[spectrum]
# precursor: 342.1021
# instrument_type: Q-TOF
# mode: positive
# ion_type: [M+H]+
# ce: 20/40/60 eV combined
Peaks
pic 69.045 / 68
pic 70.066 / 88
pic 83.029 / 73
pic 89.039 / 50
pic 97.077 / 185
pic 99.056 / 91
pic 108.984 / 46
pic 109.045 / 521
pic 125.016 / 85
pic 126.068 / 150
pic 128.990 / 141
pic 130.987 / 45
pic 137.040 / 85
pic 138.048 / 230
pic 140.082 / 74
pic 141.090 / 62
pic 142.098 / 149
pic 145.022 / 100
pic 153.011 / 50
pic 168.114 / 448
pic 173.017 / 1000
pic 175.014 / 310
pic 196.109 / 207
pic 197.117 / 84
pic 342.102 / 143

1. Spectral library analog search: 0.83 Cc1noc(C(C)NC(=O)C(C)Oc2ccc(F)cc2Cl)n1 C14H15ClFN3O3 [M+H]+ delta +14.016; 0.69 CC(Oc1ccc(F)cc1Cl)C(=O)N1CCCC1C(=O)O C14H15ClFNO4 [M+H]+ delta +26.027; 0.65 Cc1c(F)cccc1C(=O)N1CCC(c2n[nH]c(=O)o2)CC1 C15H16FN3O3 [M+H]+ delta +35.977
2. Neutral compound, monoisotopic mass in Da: 341.0942
3. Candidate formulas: C15H17ClFN3O3 (+1.7 ppm), C8H19F3N3O6P (-4.5 ppm), C8H14ClF2N9O2 (+6.2 ppm), C10H15ClF3N7O (-8.9 ppm); 77 CHNOPSFCl formulas within 10 ppm
4. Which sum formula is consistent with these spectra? C15H17ClFN3O3
5. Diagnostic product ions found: 125.016 = chlorobenzyl; 109.045 = fluorobenzyl
6. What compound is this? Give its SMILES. CCc1noc(CN(C)C(=O)C(C)Oc2ccc(F)cc2Cl)n1
